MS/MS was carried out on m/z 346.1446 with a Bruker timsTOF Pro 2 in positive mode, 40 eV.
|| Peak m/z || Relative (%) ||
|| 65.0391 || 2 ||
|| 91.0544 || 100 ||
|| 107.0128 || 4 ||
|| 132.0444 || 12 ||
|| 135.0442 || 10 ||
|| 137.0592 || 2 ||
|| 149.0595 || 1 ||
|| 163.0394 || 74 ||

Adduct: [M+H]+
Neutral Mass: 345.1365
Formula: C22H19NO3
Precursor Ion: C22H20NO3+
Fragments: 163.0394 C9H7O3+, 132.0444 C8H6NO+, 91.0544 C7H7+
Groups: amide; benzene ring
Smiles: O=C(Nc1ccccc1Cc1ccccc1)c1ccc2c(c1)OCCO2
